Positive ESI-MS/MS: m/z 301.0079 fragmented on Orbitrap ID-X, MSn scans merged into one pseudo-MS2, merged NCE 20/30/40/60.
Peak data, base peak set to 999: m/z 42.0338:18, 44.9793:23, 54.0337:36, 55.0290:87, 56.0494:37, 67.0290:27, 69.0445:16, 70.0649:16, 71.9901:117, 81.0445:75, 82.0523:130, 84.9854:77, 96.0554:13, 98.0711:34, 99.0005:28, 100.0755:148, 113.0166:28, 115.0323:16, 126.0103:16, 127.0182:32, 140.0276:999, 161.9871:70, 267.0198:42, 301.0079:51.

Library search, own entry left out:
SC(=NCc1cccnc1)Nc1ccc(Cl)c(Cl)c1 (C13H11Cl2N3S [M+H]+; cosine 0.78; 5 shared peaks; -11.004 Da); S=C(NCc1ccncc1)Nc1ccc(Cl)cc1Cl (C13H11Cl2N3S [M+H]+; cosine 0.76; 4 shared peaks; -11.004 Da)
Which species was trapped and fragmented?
[M+H]+
Q: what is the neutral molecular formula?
C11H10Cl2N4S
Product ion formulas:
267.0198 C11H9Cl2N4+; 161.9871 C6H6Cl2N+; 140.0276 C5H6N3S+; 127.0182 C6H6ClN+; 98.0711 C4H8N3+; 82.0523 C4H6N2+; 81.0445 C4H5N2+
What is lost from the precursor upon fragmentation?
H2S (hydrogen sulfide) to 267.0198
Groups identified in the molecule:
aniline nitrogen, benzene ring, pyrazole, aryl chloride
Molecular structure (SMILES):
Cc1cc2n(n1)SC(Nc1cc(Cl)ccc1Cl)N2
